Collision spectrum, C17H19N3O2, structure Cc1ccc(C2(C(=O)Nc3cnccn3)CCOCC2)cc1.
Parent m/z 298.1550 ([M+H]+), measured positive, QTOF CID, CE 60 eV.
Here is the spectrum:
Product m/z: 91.055 96.056 105.070 115.054 117.070 119.086 129.070 130.077 131.085 141.070 142.078 145.102
height: 0.52 0.32 0.82 0.51 1.00 0.28 0.17 0.23 0.17 0.11 0.18 0.10
ann: [C7H7+] [C4H6N3+] [C8H9+] [C9H7+] [C9H9+] [C9H11+] [C10H9+] [C10H10+] [C10H11+] [C11H9+] [C11H10+] [C11H13+]
CCS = 178.4
